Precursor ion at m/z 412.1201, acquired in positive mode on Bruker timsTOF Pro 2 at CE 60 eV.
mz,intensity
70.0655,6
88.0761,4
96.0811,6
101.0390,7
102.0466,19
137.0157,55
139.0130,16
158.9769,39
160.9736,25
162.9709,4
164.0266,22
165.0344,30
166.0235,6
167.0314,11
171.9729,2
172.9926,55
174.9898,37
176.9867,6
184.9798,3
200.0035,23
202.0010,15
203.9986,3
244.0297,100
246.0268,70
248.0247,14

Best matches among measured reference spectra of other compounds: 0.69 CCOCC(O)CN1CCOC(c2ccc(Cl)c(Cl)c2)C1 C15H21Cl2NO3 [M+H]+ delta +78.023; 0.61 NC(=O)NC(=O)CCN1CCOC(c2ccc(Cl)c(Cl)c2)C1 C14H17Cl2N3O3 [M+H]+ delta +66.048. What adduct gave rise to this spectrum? [M+H]+. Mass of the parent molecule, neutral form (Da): 411.1116. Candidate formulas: C19H23Cl2N3O3 (+2.9 ppm), C17H18F5NO5 (+5.6 ppm), C11H28ClFN5O2PS2 (+8.2 ppm); 192 CHNOPSFCl formulas within 10 ppm. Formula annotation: C19H23Cl2N3O3. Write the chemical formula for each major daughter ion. 244.0297 C11H12Cl2NO+, 200.0035 C9H8Cl2N+, 164.0266 C9H7ClN+, 158.9769 C7H5Cl2+, 96.0811 C6H10N+, 88.0761 C4H10NO+, 70.0655 C4H8N+. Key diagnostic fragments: 70.0655 = pyrrolinium (proline/pyrrolidine immonium). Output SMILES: O=C(NC1CCN(C2CC2)C1=O)C(c1cc(Cl)cc(Cl)c1)N1CCOCC1.
